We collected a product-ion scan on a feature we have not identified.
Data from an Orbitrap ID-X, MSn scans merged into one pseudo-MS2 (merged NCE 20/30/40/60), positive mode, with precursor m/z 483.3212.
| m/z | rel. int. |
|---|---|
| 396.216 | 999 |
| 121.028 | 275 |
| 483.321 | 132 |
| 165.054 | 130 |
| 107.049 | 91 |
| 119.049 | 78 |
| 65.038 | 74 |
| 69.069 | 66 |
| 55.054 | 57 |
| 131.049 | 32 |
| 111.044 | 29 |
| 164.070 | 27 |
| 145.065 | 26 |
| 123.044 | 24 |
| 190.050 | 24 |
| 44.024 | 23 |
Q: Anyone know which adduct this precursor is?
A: [M]+
Q: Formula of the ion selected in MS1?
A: C29H43N2O4+
Q: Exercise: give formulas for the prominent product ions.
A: 396.216 C24H30NO4+; 121.028 C7H5O2+; 107.049 C7H7O+
Q: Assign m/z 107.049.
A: C7H7O+
Q: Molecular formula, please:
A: C29H43N2O4+
Q: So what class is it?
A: Benzene and substituted derivatives / Anilides
Q: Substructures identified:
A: ester, amide, quaternary ammonium, benzene ring, long alkyl chain
Q: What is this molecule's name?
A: Otilonium
Q: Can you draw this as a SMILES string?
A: CCCCCCCCOc1ccccc1C(=O)Nc1ccc(C(=O)OCC[N+](C)(CC)CC)cc1
